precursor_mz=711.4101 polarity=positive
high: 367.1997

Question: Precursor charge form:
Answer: [2M+Na]+
Question: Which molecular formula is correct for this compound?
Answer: C20H28N2O3
Question: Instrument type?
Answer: Bruker timsTOF Pro 2
Question: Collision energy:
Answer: 40 eV
Question: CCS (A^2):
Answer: 265.5
